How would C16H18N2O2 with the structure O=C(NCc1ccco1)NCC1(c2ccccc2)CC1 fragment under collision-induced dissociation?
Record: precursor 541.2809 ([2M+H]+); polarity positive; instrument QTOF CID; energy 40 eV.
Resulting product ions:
**0-5%** 98.0615 [C5H8NO+] 119.0864 [C9H11+] 131.0847 [C10H11+] 174.0918 [C11H12NO+]
**5-30%** 81.0350 [C5H5O+] 85.0405 [C3H5N2O+] 203.1185 [C12H15N2O+]
**30-100%** 148.1127 [C10H14N+] 271.1445 [C16H19N2O2+]
Ion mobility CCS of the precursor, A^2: 231.6
